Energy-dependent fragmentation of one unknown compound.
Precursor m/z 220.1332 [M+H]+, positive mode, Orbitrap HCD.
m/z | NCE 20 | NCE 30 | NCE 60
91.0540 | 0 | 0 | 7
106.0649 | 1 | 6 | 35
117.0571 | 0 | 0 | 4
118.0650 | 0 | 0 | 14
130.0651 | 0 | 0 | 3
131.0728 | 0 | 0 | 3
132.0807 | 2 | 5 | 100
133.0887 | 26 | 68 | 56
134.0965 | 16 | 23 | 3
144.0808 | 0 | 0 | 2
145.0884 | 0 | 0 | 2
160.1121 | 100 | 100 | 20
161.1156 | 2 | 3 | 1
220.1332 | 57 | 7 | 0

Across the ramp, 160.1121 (C11H14N+) is the base peak at the low end and 132.0807 (C9H10N+) at the high end.
MS2 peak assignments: 160.1121 C11H14N+; 134.0965 C9H12N+; 133.0887 C9H11N+; 132.0807 C9H10N+; 118.0650 C8H8N+; 106.0649 C7H8N+. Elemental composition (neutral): C13H17NO2. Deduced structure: c1cccc2c1CCCN2C(C)CC(=O)O.
